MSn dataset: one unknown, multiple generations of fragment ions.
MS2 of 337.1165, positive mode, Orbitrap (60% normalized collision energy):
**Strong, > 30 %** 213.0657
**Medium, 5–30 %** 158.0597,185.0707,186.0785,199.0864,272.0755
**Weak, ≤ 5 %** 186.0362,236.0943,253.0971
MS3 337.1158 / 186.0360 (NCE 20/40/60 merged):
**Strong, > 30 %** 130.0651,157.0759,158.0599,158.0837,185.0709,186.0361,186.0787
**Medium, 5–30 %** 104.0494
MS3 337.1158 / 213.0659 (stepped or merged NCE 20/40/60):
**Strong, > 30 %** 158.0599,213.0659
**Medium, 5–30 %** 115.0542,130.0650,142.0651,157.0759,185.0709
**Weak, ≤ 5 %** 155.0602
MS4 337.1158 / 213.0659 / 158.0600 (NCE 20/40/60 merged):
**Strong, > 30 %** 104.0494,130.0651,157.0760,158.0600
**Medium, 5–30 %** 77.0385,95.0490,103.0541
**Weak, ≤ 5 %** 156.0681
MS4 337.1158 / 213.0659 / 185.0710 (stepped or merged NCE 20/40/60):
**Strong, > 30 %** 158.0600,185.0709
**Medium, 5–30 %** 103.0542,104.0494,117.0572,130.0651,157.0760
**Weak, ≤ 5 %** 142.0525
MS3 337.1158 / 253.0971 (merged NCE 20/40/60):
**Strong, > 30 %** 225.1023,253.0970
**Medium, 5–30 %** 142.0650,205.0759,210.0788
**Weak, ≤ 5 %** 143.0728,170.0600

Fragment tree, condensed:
C17H16F3N2O2+, minus C5H7F3 gives C12H9N2O2+, minus C2HNO gives C10H8NO+
C17H16F3N2O2+, minus C5H7F3 gives C12H9N2O2+, minus CO gives C11H9N2O+
C17H16F3N2O2+, minus C2H3F3 gives C15H13N2O2+
1. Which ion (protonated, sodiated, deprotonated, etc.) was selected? [M+H]+
2. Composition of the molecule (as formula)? C17H15F3N2O2
3. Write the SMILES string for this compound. COc1ccc(-c2cccnc2)cc1NC(=O)C1(C(F)(F)F)CC1
